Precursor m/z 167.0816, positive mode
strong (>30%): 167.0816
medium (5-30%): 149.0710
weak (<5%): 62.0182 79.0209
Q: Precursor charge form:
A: [M+H]+
Q: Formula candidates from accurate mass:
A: C8H10N2O2 (+0.6 ppm)
Q: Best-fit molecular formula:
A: C8H10N2O2
Q: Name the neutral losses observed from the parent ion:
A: H2O (water) to 149.0710
Q: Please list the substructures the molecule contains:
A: carboxylic acid; imidazole
Q: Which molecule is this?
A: 5H,6H,7H,8H-imidazo[1,5-a]pyridine-1-carboxylic acid
Q: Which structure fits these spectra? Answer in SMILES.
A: O=C(O)c1ncn2c1CCCC2
Q: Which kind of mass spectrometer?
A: Orbitrap ID-X
Q: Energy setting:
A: 20% (normalized)
